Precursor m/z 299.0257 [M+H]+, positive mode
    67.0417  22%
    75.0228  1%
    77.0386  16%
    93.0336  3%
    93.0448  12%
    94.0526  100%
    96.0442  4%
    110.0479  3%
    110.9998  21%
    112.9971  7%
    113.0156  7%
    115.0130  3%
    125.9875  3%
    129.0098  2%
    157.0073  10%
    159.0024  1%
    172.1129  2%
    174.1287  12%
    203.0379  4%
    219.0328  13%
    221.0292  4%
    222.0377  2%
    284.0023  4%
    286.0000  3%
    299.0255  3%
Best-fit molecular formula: C12H11ClN2O3S
2D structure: c1c(Cl)ccc(OC)c1S(=O)(=O)Nc1ccncc1
State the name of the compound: 5-chloro-2-methoxy-N-(pyridin-4-yl)benzene-1-sulfonamide
Which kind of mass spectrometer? Bruker timsTOF Pro 2
Energy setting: 40 eV
Collision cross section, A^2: 166.2
